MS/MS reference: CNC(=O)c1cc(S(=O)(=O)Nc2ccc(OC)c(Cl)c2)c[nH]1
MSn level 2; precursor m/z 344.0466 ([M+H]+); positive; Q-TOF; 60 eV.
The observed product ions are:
Intense [30-100%]: 142.0056, 114.0108, 106.0287, 94.0289, 93.0213, 80.0136
Moderate [5-30%]: 156.0216, 124.0633, 95.0594, 78.0339, 67.0418
